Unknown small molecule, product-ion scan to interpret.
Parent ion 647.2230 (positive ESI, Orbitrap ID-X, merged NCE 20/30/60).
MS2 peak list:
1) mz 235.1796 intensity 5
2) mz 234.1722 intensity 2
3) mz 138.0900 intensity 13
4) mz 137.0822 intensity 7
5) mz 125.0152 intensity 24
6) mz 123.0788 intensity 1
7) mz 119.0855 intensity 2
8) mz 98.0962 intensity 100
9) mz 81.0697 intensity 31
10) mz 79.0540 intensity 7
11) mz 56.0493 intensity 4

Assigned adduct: [M+H]+. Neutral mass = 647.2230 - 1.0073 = 646.2157 Da.
The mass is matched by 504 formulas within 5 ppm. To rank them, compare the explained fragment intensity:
C21H37Cl2FN10O8 0.0 ppm, 100%
C34H33F2N4O5P +0.1 ppm, 100%
C22H34F4N8O8S +0.1 ppm, 100%
C24H32F2N8O11 -0.2 ppm, 100%
C30H39ClN6O4S2 -0.9 ppm, 100%
Fragments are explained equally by C30H39ClN6O4S2 and C24H32F2N8O11; identified formula C30H39ClN6O4S2 (-0.9 ppm, RDBE 14).
Here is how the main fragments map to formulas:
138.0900 C6H10N4+, loss of C24H30ClN2O4S2
137.0822 C6H9N4+, loss of C24H31ClN2O4S2
125.0152 C7H6Cl+, loss of C23H34N6O4S2; chlorobenzyl
98.0962 C6H12N+, loss of C24H28ClN5O4S2
81.0697 C6H9+, loss of C24H31ClN6O4S2
79.0540 C6H7+, loss of C24H33ClN6O4S2
56.0493 C3H6N+, loss of C27H34ClN5O4S2
Observed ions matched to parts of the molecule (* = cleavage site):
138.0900 *N(*)Cc1ccnc(NC)n1
137.0822 *N(*)Cc1ccnc(NC)n1
125.0152 *Cc1ccc(Cl)cc1
98.0962 *C1CCC(N)CC1
Identity: Deltasonamide 2, C30H39ClN6O4S2, structure CNc1nccc(CN(C2CCC(N)CC2)S(=O)(=O)c2ccc(S(=O)(=O)N(Cc3ccc(Cl)cc3)C3CCCC3)cc2)n1.
